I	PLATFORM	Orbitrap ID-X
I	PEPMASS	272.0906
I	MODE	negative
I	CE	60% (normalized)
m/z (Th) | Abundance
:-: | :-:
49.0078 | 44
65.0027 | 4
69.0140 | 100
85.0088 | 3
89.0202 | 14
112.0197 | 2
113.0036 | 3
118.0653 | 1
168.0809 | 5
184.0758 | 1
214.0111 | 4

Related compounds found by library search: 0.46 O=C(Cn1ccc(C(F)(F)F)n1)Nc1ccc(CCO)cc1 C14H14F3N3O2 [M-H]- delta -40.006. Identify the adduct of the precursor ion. [M-H]-. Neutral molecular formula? C13H14F3NO2. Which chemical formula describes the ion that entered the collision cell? C13H13F3NO2-. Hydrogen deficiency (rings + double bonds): 6. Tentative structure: O=C(O)C1CN(Cc2ccccc2)CC1C(F)(F)F.
